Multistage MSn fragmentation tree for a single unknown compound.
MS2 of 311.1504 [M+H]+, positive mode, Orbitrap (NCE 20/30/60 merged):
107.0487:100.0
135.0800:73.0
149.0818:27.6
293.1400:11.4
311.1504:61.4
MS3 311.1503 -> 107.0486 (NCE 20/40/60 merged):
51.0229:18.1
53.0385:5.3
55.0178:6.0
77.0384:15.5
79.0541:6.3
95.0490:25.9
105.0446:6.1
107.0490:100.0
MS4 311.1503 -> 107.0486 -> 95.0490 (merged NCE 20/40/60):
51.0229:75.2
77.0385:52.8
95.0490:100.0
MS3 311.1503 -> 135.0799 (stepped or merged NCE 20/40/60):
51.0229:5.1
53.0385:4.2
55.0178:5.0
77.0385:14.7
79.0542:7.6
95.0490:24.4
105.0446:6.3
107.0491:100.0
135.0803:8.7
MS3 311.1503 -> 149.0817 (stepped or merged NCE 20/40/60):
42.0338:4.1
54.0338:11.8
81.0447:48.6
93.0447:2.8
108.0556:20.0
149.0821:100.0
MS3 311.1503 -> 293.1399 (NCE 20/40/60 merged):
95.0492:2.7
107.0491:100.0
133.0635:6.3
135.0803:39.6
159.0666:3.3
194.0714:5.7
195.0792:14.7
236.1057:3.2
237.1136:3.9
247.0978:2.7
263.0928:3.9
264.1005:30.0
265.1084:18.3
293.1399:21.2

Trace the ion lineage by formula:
C17H19N4O2+ -(C10H12N4O)-> C7H7O+ -(C)-> C6H7O+
C17H19N4O2+ -(C8H8N4O)-> C9H11O+
C17H19N4O2+ -(C10H10O2)-> C7H9N4+
C17H19N4O2+ -(H2O)-> C17H17N4O+
Q: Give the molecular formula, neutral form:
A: C17H18N4O2
Q: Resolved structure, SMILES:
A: CCOc1ccc(CC(=O)Nc2cccn3nc(C)nc23)cc1
Q: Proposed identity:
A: 2-(4-ETHOXYPHENYL)-N-{2-METHYL-[1,2,4]TRIAZOLO[1,5-A]PYRIDIN-8-YL}ACETAMIDE
